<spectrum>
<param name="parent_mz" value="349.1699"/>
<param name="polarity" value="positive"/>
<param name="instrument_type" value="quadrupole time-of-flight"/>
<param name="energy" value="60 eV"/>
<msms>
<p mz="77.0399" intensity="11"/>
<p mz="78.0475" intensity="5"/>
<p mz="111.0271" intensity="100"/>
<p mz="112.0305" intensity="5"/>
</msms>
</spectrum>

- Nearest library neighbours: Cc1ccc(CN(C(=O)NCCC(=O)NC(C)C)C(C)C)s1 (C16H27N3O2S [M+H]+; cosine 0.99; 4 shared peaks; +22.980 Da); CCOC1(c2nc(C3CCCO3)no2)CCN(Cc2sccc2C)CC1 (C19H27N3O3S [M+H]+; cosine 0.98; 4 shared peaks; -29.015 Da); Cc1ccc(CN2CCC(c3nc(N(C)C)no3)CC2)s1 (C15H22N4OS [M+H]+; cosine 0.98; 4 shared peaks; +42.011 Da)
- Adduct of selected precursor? [M+H]+
- If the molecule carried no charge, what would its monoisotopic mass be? 348.1620
- So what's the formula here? C17H24N4O2S
- Assigned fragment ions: 111.0271 C6H7S+; 78.0475 C6H6+; 77.0399 C6H5+
- 2D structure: CCOC(=O)c1c[nH]n(C2CCN(CCc3cccs3)CC2)c1=N
